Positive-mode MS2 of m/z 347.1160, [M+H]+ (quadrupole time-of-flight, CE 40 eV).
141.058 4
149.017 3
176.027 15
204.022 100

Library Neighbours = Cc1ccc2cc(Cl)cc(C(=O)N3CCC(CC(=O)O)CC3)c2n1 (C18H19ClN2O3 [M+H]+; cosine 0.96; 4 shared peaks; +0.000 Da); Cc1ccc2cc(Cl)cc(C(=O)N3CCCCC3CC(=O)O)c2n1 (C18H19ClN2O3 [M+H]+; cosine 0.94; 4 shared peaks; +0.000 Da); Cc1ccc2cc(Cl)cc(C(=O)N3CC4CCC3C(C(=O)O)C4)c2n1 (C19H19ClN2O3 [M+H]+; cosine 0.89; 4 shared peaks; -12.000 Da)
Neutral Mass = 346.1084
Formula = C18H19ClN2O3
Rdbe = 10
Smiles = Cc1ccc2cc(Cl)cc(C(=O)N3CC(C(=O)O)CCC3C)c2n1
